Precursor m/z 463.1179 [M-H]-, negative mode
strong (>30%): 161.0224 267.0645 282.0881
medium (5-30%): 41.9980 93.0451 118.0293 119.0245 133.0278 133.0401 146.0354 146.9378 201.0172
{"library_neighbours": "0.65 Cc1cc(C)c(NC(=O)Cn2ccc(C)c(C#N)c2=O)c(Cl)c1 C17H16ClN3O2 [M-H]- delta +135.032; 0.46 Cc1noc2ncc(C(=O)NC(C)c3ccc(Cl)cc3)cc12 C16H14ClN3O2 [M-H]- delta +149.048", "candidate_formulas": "C24H21ClN4O4 (+0.1 ppm), C24H20F4O5 (+1.1 ppm), C15H25N6O7PS (+1.9 ppm), C15H20ClF3N10S (+3.9 ppm); 178 CHNOPSFCl formulas within 5 ppm", "formula": "C24H21ClN4O4", "fragments": "282.0881 C15H12N3O3-; 146.0354 C7H4N3O-; 41.9980 CNO-", "smiles": "Clc1ccccc1CNC(=O)Cn1c(=O)n(Cc2ccc(OC)cc2)c(=O)c2ncccc21", "instrument": "Orbitrap ID-X", "collision_energy": "60% (normalized)"}
